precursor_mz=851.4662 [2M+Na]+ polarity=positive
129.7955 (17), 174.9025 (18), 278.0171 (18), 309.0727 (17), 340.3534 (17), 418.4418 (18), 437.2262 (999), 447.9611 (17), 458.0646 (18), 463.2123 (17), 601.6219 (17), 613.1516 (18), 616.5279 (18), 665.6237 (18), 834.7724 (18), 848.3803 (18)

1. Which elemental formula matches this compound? C21H30N6O3
2. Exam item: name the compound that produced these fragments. 4-(4-cyclopentylpiperazin-1-yl)-N-{1,3-dimethyl-2-oxo-1H,2H,3H-imidazo[4,5-b]pyridin-5-yl}-4-oxobutanamide
3. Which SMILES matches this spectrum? Cn1c(=O)n(C)c2nc(NC(=O)CCC(=O)N3CCN(C4CCCC4)CC3)ccc21
4. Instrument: Bruker timsTOF Pro 2
5. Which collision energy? 60 eV
6. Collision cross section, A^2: 290.9
